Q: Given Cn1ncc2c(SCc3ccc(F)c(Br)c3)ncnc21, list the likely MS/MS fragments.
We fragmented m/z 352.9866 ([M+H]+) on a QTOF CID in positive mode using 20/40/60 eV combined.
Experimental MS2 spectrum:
masses = [107.0298,108.0377,186.9560,352.9874];
heights = [0.08,0.19,1.00,0.07];
Collision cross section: 167.4
